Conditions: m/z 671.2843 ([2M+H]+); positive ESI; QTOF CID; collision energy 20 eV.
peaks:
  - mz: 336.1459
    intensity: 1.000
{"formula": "C18H17N5O2"}
